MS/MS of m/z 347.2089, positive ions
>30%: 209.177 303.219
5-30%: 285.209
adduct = [M+H]+
formula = C18H26N4O3
name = 1-(4-{[5-(propan-2-yl)-1H-1,2,4-triazol-3-yl]methyl}piperidine-1-carbonyl)cyclopent-3-ene-1-carboxylic acid
smiles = CC(C)c1nc(CC2CCN(C(=O)C3(C(=O)O)CC=CC3)CC2)n[nH]1
instrument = Bruker timsTOF Pro 2
collision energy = 20 eV
